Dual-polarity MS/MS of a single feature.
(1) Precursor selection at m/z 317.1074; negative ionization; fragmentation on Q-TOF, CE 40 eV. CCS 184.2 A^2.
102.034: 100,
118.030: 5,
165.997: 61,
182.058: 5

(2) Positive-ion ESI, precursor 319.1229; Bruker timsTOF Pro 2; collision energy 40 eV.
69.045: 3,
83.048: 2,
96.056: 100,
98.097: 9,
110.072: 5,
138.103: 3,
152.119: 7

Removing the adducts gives 318.1147 from 317.1074 as [M-H]-; 318.1156 from 319.1229 as [M+H]+.
formula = C15H18N4O2S
fragments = from the [M-H]- precursor, 165.997 C7H4NO2S-, 102.034 C7H4N-
smiles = CC(C)CCN(c1cn[nH]c1)S(=O)(=O)c1cccc(C#N)c1
